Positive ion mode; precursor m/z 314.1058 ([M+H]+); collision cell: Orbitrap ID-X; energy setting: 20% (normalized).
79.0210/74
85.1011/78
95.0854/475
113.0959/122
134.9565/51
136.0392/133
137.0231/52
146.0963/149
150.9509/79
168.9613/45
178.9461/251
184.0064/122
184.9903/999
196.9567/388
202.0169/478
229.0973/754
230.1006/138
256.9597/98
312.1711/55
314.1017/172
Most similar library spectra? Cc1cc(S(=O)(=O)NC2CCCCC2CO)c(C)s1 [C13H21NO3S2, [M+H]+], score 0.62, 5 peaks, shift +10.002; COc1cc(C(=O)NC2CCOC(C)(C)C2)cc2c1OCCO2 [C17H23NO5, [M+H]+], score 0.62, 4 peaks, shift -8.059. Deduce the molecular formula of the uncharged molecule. C14H19NO5S. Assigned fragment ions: 202.0169 C7H8NO4S+; 184.9903 C7H5O4S+; 184.0064 C7H6NO3S+; 113.0959 C7H13O+; 95.0854 C7H11+; 85.1011 C6H13+. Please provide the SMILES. c12cc(S(=O)(=O)NC(=O)CC(C)C(C)C)ccc1OCO2.
